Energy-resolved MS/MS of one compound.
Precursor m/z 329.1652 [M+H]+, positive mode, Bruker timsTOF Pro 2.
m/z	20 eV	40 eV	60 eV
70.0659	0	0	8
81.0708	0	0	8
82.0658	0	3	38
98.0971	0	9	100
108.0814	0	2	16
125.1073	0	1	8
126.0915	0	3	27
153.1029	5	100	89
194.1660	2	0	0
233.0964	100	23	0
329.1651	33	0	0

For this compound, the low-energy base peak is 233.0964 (C9H17N2O3S+) and the high-energy base peak is 98.0971 (C6H12N+).
Q: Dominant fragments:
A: 233.0964 C9H17N2O3S+; 153.1029 C8H13N2O+; 126.0915 C7H12NO+; 108.0814 C7H10N+; 98.0971 C6H12N+; 82.0658 C5H8N+
Q: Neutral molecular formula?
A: C14H24N4O3S
Q: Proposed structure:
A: Cc1cc(C)n(CC2CCCCN2C(=O)CNS(C)(=O)=O)n1
